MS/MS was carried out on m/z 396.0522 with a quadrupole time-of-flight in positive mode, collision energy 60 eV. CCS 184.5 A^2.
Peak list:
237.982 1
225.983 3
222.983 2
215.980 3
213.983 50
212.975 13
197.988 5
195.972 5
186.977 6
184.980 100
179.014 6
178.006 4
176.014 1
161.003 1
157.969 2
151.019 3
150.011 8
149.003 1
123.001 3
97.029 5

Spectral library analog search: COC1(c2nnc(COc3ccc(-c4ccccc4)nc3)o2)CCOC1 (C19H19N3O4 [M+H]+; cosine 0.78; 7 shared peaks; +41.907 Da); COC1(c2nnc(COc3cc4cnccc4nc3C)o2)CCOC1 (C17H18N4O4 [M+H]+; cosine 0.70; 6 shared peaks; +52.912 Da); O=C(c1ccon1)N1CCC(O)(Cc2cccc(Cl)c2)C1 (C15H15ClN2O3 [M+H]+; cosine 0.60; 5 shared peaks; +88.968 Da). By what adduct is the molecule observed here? [M+H]+. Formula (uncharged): C17H15Cl2N3O4. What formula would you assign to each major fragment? 225.983 C10H6Cl2NO+, 213.983 C9H6Cl2NO+, 197.988 C9H6Cl2N+, 195.972 C9H4Cl2N+, 178.006 C9H5ClNO+, 150.011 C8H5ClN+. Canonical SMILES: COC1(c2nnc(COc3cnc4c(Cl)c(Cl)ccc4c3)o2)CCOC1.
